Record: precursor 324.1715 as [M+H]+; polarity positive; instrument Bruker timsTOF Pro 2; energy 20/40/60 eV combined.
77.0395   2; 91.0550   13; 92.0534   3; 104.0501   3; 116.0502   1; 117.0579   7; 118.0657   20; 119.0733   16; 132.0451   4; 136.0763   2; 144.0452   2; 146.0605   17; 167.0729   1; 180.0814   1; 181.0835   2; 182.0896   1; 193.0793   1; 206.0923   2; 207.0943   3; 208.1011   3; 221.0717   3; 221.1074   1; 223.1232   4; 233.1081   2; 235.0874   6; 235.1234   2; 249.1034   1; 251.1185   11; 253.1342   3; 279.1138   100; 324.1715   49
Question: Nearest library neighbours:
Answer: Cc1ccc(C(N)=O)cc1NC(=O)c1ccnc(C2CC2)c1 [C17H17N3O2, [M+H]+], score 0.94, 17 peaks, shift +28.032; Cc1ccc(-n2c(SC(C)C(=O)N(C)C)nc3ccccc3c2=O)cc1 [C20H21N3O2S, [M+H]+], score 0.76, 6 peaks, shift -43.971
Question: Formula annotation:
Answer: C19H21N3O2
Question: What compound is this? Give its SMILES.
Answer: CCNC(=O)c1ccc(C)c(NC(=O)c2ccnc(C3CC3)c2)c1
